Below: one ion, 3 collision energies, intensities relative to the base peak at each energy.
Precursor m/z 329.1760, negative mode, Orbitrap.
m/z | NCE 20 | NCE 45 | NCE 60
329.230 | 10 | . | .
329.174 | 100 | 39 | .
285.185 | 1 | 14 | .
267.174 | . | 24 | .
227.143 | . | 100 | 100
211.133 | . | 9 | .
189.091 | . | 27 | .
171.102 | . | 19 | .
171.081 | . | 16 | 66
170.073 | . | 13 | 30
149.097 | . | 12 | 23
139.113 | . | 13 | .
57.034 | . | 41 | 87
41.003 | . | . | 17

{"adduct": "[M-H]-", "fragments": "285.185 C19H25O2-, 267.174 C19H23O-, 227.143 C16H19O-, 189.091 C12H13O2-, 171.102 C9H15O3-, 171.081 C12H11O-, 170.073 C12H10O-, 149.097 C10H13O-", "formula": "C20H26O4", "class": "Diterpenoids", "smiles": "CC(C)(O)c1ccc2c(c1)C(=O)CC1C(C)(C(=O)O)CCCC21C", "name": "15-Hydroxy-7-oxodehydroabietic acid"}
